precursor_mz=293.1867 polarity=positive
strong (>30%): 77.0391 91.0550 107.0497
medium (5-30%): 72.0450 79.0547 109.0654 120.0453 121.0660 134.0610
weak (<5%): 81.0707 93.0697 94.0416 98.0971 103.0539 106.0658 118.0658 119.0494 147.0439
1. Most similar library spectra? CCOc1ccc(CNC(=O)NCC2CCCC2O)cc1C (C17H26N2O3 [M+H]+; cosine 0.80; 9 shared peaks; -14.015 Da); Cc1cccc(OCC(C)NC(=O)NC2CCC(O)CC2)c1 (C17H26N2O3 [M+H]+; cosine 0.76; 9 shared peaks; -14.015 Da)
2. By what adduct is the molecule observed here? [M+H]+
3. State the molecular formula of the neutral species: C16H24N2O3
4. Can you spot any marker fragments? 91.0550 = benzyl/tropylium, 77.0391 = phenyl
5. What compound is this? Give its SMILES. C(=O)(COc1ccccc1CN(C)C1CCCC1O)NC
6. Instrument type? Bruker timsTOF Pro 2
7. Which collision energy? 60 eV
8. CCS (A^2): 165.7
